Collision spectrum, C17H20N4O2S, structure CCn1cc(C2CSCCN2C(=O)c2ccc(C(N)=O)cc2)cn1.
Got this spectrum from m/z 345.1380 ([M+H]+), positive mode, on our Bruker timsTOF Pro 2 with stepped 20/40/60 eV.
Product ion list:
peak_list:
- [77.0393, 13]
- [103.0185, 19]
- [105.0340, 56]
- [120.0452, 9]
- [148.0401, 41]
- [328.1115, 100]
- [345.1382, 72]
Collision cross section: 188.5
